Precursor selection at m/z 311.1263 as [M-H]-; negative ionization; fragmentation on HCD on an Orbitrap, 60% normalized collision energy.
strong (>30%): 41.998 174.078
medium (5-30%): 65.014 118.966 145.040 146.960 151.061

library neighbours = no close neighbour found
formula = C15H16N6O2
diagnostic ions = 41.998 = cyanate
groups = amide, furan, imidazole, pyrimidine
smiles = Cc1nccn1-c1cc(NCCNC(=O)c2ccco2)ncn1
